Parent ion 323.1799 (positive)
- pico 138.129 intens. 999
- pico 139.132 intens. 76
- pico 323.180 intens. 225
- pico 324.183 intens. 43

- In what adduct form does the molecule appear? [M+H]+
- Neutral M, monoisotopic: 322.1715
- Formula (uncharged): C17H26N2O2S
- Which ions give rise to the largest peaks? 138.129 C9H16N+
- Write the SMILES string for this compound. C(C)S(=O)(=O)c1ccccc1NC1CCN(CC(=C)C)CC1
- Instrument: Bruker timsTOF Pro 2
- Collision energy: 20 eV
- CCS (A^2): 169.6
